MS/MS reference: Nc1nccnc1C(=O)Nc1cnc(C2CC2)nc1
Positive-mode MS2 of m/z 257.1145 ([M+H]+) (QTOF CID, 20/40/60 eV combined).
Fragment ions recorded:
257.115;100 [C12H13N6O+] 162.067;44 [C8H8N3O+] 136.088;15 [C7H10N3+] 134.036;13 [C6H4N3O+] 96.056;8 [C4H6N3+]
108.056;5 [C5H6N3+] 94.041;4 [C4H4N3+] 106.041;4 [C5H4N3+]
